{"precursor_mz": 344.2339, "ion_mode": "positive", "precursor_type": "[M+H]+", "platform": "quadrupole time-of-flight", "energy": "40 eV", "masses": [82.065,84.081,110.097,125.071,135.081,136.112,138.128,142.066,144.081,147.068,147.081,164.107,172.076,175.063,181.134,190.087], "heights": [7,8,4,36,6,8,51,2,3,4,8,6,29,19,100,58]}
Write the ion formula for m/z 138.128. C9H16N+
Do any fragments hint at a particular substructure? 84.081 = tetrahydropyridinium (piperidine type)
Molecular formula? C20H29N3O2
How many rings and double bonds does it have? 8
Substructures: methoxy, tertiary amine, urea, benzene ring, piperidine
Q: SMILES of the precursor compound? C=C(C)CN1CCC(NC(=O)N2CCc3ccc(OC)cc3C2)CC1
